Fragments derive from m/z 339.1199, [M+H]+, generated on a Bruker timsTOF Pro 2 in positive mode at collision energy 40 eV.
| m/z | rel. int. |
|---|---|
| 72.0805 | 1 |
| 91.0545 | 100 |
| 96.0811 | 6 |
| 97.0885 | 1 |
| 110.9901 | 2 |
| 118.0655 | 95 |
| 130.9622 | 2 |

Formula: C16H22N2O2S2
Fragments: 118.0655 C8H8N+; 91.0545 C7H7+
Diagnostic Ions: 91.0545 = benzyl/tropylium
Smiles: CCN(CC)Cc1ccc(CNS(=O)(=O)c2cccs2)cc1
Name: N-({4-[(diethylamino)methyl]phenyl}methyl)thiophene-2-sulfonamide
